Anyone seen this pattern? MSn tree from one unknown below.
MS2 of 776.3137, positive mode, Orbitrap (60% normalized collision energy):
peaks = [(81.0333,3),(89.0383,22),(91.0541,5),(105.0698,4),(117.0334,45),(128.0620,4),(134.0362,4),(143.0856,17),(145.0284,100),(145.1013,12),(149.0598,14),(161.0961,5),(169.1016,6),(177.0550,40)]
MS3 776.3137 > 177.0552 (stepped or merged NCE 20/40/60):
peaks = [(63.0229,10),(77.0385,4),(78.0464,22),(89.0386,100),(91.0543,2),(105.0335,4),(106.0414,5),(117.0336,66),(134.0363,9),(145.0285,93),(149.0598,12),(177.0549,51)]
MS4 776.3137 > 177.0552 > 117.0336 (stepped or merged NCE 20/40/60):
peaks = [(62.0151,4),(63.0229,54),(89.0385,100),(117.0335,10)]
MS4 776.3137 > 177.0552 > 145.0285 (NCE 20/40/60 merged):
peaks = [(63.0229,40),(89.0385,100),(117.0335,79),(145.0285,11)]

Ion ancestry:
C38H50NO16+ -(C28H41NO13)-> C10H9O3+ -(C2H4O2)-> C8H5O+
C38H50NO16+ -(C28H41NO13)-> C10H9O3+ -(CH4O)-> C9H5O2+
1. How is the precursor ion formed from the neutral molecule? [M+NH4]+
2. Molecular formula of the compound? C38H46O16
3. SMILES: COc1cc(C=CC(=O)OC2CC(OC(C)=O)C(OC(C)=O)C3C2CCC2C(=O)OC(c4ccoc4)CC23C)ccc1OC1OC(CO)C(O)C(O)C1O
